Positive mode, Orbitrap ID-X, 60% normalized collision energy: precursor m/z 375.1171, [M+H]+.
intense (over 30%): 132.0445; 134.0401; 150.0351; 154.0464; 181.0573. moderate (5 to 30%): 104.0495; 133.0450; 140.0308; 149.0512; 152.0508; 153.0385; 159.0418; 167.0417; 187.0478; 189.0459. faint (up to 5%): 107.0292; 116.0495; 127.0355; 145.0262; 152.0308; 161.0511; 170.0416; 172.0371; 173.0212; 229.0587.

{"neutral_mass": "374.1103", "formula": "C17H13F3N6O", "fragments": "181.0573 C9H7F2N2+, 154.0464 C8H6F2N+, 134.0401 C8H5FN+, 132.0445 C8H6NO+, 104.0495 C7H6N+", "smiles": "O=C(Cn1nnc(-c2ccccc2)n1)NN=Cc1ccccc1C(F)(F)F"}
